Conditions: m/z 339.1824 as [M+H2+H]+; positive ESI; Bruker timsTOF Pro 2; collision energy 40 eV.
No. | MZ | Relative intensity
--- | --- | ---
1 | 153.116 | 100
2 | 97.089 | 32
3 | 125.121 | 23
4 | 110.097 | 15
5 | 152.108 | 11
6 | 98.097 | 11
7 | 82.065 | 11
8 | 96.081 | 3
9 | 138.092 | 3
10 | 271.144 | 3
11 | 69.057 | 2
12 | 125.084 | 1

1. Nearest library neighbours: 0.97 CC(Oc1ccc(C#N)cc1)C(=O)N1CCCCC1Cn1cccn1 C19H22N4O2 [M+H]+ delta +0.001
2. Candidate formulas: C9H21FN10OS (-2.9 ppm), C18H25ClN2O2 (-2.9 ppm), C16H24N4O2S (-7.5 ppm); 43 CHNOPSFCl formulas within 10 ppm
3. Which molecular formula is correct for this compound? C18H25ClN2O2
4. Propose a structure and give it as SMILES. CC(C(=O)Nc1cccc(Cl)c1)N1CCC2(CCOCC2)CC1
